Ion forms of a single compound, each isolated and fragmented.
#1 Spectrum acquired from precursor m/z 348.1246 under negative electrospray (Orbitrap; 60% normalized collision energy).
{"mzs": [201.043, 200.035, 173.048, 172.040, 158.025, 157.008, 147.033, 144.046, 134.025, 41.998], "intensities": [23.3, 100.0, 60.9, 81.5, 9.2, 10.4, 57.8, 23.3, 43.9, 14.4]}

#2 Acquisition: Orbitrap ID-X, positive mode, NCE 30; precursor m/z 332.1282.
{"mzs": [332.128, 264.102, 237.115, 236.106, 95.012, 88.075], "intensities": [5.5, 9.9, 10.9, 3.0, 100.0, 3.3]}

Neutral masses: 349.1319 from 348.1246 as [M-H]-, 349.1315 from 332.1282 as [M+H-H2O]+.
Formula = C21H19NO4
Fragments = from the [M+H-H2O]+ precursor, 264.102 C17H14NO2+; 237.115 C16H15NO+; 95.012 C5H3O2+
Smiles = c1cc(NC(=O)c2ccco2)cc(OC(C)C(=O)c2ccc(C)cc2)c1
Name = N-{3-[1-methyl-2-(4-methylphenyl)-2-oxoethoxy]phenyl}-2-furamide
